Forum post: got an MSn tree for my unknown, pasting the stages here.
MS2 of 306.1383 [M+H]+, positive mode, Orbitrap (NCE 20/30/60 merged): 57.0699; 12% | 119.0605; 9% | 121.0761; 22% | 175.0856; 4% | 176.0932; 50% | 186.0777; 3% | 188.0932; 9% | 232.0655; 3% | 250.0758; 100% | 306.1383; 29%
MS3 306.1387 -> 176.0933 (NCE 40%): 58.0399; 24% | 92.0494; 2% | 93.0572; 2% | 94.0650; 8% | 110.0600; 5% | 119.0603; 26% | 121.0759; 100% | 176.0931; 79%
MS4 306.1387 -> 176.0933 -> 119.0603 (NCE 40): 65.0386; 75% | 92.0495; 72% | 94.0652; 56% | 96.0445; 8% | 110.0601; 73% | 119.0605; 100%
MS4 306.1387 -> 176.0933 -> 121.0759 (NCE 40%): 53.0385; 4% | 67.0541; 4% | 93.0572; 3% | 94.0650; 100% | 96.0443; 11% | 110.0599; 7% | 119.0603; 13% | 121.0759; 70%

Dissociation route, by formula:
C14H20N5OS+ -(C6H10OS)-> C8H10N5+ -(CH3N3)-> C7H7N2+
C14H20N5OS+ -(C6H10OS)-> C8H10N5+ -(CHN3)-> C7H9N2+
{"formula": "C14H19N5OS", "smiles": "Cc1cccc(-c2nc(NC(=O)CSC(C)(C)C)n[nH]2)n1"}
